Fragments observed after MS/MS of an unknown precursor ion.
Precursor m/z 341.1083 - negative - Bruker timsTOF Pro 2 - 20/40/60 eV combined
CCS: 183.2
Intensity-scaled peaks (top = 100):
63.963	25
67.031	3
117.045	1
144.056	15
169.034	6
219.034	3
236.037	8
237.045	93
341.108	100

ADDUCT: [M-H]-
NEUTRAL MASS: 342.1150
PRECURSOR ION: C17H17N4O2S-
FRAGMENTS: 237.045 C9H9N4O2S-, 144.056 C8H6N3-, 63.963 O2S-
FORMULA: C17H18N4O2S
RDBE: 11
GROUPS: sulfonamide, benzene ring, pyridine, pyrazole
SMILES: Cc1ccccc1CS(=O)(=O)NCc1ccc(-n2cccn2)nc1
